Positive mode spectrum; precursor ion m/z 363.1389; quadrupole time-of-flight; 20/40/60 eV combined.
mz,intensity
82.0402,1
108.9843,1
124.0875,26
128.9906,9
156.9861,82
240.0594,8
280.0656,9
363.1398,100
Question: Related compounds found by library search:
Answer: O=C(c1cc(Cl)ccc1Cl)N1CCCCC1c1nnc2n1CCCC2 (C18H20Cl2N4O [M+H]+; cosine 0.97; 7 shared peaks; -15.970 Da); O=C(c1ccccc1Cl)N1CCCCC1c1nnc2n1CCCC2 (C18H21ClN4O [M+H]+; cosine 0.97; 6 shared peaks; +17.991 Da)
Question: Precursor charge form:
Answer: [M+H]+
Question: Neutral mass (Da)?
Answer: 362.1310
Question: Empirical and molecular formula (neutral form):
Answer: C18H20ClFN4O
Question: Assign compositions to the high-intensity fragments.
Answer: 240.0594 C12H12ClFNO+; 156.9861 C7H3ClFO+; 128.9906 C6H3ClF+
Question: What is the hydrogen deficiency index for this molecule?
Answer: 10
Question: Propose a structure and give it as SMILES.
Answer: Fc1c(Cl)cccc1C(=O)N1CCCCC1c1nnc2n1CCCC2
Question: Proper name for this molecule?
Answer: 1-(3-chloro-2-fluorobenzoyl)-2-{5H,6H,7H,8H-[1,2,4]triazolo[4,3-a]pyridin-3-yl}piperidine
